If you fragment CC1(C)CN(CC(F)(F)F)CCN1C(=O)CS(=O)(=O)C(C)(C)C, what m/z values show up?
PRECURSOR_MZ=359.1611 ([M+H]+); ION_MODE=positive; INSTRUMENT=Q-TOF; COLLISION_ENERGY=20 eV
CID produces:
Abundant (30-100%): m/z 150.022 197.126 206.085 359.162
Less abundant (5-30%): m/z 86.061 239.137
CCS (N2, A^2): 170.7
